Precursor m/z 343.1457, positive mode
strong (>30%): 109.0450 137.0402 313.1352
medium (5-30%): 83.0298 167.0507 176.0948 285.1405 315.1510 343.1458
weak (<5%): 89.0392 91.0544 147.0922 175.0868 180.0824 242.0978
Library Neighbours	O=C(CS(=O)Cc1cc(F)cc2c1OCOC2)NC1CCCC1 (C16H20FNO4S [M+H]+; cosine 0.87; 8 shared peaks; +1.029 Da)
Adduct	[M+H]+
Formula	C19H19FN2O3
Precursor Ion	C19H20FN2O3+
Fragments	313.1352 C18H18FN2O2+; 137.0402 C8H6FO+; 109.0450 C7H6F+
Diagnostic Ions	109.0450 = fluorobenzyl
Groups	lactam, tertiary amine, benzene ring, piperazine, aryl fluoride
Smiles	O=C1NCCN(Cc2cc(F)cc3c2OCOC3)C1c1ccccc1
Instrument	Bruker timsTOF Pro 2
Collision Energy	stepped 20/40/60 eV
Ccs	176.4
